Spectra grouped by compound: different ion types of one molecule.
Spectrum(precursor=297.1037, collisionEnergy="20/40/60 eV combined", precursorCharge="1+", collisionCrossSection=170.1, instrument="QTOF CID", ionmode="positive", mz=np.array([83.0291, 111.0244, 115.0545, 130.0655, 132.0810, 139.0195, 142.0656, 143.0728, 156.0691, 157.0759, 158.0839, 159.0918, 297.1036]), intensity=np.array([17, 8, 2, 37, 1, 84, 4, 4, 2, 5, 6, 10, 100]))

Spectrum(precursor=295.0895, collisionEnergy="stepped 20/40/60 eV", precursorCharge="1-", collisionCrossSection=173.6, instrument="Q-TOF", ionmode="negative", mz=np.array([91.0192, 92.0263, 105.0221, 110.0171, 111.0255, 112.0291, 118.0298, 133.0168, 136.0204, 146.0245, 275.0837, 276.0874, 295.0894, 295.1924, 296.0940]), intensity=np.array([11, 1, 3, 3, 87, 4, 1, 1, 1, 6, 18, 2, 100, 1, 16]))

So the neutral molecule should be 296.0964 from 297.1037 as [M+H]+, 296.0968 from 295.0895 as [M-H]-.
What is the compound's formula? C17H13FN2O2
Which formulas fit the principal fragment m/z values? from the [M+H]+ precursor, 159.0918 C10H11N2+; 139.0195 C7H4FO2+; 130.0655 C9H8N+; 111.0244 C6H4FO+; 83.0291 C5H4F+
Proposed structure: O=C(NCc1ccnc2ccccc12)c1ccc(O)cc1F
